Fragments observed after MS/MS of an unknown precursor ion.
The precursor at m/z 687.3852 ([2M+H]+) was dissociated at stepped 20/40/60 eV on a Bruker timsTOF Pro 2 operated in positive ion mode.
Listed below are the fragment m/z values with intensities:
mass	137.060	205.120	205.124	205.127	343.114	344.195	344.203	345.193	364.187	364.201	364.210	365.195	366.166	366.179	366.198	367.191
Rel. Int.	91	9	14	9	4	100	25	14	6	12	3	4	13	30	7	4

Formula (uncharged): C19H25N3O3
Which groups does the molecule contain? amide, methoxy, benzene ring, pyrazole
Identify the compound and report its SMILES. COc1cc(CNC(=O)Cn2cc(C)cn2)ccc1OC1CCCC1
Name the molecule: N-{[4-(cyclopentyloxy)-3-methoxyphenyl]methyl}-2-(4-methyl-1H-pyrazol-1-yl)acetamide
